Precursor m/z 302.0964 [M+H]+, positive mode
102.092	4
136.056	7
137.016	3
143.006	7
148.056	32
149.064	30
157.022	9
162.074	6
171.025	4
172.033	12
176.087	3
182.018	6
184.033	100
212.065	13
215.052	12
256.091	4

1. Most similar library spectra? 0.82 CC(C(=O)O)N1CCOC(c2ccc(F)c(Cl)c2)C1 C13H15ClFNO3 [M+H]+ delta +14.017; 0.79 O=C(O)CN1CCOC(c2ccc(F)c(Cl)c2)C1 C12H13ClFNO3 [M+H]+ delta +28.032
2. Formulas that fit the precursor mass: C7H17ClFN7OS (+1.1 ppm), C14H17ClFNO3 (+3.4 ppm), C13H20NO3PS (-3.4 ppm); 44 CHNOPSFCl formulas within 10 ppm
3. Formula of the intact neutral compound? C14H17ClFNO3
4. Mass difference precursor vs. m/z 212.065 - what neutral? C3H6O3
5. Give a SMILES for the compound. CCC(C(=O)O)N1CCOC(c2ccc(F)cc2Cl)C1
6. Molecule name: 2-[2-(2-chloro-4-fluorophenyl)morpholin-4-yl]butanoic acid
7. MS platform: Bruker timsTOF Pro 2
8. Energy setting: 40 eV
9. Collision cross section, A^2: 166.0
